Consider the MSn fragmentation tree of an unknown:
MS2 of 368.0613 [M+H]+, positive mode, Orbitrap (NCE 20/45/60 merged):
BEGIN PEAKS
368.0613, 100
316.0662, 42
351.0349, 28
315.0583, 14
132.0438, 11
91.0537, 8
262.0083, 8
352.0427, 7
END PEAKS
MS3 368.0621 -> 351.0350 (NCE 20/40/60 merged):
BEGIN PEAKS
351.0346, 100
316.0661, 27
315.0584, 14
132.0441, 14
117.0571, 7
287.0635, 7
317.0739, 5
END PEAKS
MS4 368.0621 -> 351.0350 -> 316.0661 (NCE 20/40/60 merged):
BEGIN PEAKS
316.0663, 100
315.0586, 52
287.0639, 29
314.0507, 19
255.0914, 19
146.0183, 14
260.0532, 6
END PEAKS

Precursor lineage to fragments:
C19H15ClN3OS+ -(H3N)-> C19H12ClN2OS+ -(Cl)-> C19H12N2OS+
1. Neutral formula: C19H14ClN3OS
2. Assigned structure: c1cc(Cl)ccc1-c1csc2nc(Cc3ccccc3)n(N)c(=O)c12
